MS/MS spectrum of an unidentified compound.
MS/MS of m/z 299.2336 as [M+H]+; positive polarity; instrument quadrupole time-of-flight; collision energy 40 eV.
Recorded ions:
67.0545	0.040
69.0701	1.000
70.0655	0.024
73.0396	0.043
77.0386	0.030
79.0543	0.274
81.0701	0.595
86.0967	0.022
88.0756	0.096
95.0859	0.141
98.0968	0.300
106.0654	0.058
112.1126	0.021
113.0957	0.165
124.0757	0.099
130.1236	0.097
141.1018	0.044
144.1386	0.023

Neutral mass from [M+H]+: 299.2336 - 1.0073 = 298.2263 Da.
10 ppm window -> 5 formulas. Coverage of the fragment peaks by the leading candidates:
C16H30N2O3 +2.3 ppm, 97%
C14H27FN6 -6.0 ppm, 97%
C9H27FN8O2 +7.5 ppm, 8%
Both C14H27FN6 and C16H30N2O3 rationalize the MS/MS pattern to the same extent, and the correct formula is C16H30N2O3 (+2.3 ppm, RDBE 3).
Peak-by-peak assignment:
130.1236 C7H16NO+, loss of C9H15NO2
124.0757 C7H10NO+, loss of C9H21NO2
113.0957 C7H13O+, loss of C9H18N2O2
98.0968 C6H12N+, loss of C10H19NO3
95.0859 C7H11+, loss of C9H20N2O3
88.0756 C4H10NO+, loss of C12H21NO2
81.0701 C6H9+, loss of C10H22N2O3
79.0543 C6H7+, loss of C10H24N2O3
69.0701 C5H9+, loss of C11H22N2O3
Confirmed: CCOC1CC(CCNC(=O)NC2CC(C)OC(C)C2)C1 (C16H30N2O3).
Caveat: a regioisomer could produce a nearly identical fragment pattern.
